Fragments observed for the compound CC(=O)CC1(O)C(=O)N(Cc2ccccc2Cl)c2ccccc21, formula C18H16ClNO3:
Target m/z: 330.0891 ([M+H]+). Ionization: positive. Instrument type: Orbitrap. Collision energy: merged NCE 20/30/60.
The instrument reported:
large (>30%): m/z 270.068 [C16H13ClNO+] 125.015 [C7H6Cl+] 158.060 [C10H8NO+]
medium (5-30%): m/z 130.065 [C9H8N+]
